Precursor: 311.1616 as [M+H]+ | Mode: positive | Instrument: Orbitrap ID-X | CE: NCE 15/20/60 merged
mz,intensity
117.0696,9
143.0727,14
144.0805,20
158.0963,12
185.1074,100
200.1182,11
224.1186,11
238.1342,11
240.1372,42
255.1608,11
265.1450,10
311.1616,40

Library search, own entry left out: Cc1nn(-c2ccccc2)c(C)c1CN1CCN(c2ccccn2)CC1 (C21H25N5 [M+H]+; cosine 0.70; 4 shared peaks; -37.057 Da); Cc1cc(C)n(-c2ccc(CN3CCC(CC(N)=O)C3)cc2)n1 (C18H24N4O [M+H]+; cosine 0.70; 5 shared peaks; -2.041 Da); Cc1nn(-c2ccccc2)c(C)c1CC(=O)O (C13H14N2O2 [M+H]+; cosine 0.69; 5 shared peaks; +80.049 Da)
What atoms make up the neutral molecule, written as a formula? C16H18N6O
Identify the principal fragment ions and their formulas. 200.1182 C12H14N3+; 185.1074 C12H13N2+
Molecular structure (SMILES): Cn1cc(-c2ccc(CCNC(=O)c3cn(C)nn3)cc2)cn1
Library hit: 1-methyl-N-{2-[4-(1-methyl-1H-pyrazol-4-yl)phenyl]ethyl}-1H-1,2,3-triazole-4-carboxamide
